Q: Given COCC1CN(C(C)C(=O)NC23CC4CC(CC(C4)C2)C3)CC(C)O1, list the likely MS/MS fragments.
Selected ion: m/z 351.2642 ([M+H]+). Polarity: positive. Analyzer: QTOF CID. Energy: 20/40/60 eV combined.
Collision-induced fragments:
high, above 30% of base peak at m/z 172.1342 [C9H18NO2+] 351.2649 [C20H35N2O3+].
mid, 5-30% at m/z 93.0702 [C7H9+] 114.0918 [C6H12NO+] 127.0996 [C7H13NO+] 135.1175 [C10H15+] 140.1076 [C8H14NO+].
low, below 5% at m/z 79.0543 [C6H7+] 84.0810 [C5H10N+] 98.0966 [C6H12N+] 107.0859 [C8H11+].
